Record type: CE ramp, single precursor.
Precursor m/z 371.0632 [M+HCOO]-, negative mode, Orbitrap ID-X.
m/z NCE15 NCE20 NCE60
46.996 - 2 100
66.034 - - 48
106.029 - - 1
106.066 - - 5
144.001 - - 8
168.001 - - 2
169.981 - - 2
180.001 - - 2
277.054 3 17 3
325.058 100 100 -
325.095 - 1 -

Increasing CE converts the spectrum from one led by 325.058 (C15H15ClFN2OS-) to one led by 46.996 (CH3S-).
{"fragments": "325.058 C15H15ClFN2OS-, 277.054 C14H11ClFN2O-, 66.034 C4H4N-, 46.996 CH3S-", "formula": "C15H16ClFN2OS", "smiles": "CSCCC(C(=O)Nc1ccc(F)c(Cl)c1)n1cccc1"}
